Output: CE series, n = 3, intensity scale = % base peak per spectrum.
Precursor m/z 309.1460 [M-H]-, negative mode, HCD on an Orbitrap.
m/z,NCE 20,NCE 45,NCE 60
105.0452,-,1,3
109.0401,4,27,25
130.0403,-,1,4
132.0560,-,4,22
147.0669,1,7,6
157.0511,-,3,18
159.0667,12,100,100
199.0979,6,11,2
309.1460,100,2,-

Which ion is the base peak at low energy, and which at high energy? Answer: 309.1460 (C16H17N6O-) and 159.0667 (C8H7N4-), respectively.
So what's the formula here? C16H18N6O
Inferred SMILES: Cc1ccc(=O)n(CC2CN(c3ncnc4cc(C)[nH]c34)C2)n1
